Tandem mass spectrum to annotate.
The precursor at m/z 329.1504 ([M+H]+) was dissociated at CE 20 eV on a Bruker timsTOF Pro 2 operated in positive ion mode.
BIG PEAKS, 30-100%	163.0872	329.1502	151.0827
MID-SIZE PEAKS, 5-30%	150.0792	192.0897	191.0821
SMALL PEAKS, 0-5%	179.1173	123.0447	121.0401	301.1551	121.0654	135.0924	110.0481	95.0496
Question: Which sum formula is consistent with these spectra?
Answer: C18H20N2O4
Question: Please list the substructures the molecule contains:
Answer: amide; benzene ring; pyridine
Question: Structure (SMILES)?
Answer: CCOc1ccccc1OCC(=O)N1CC(C)Oc2ncccc21
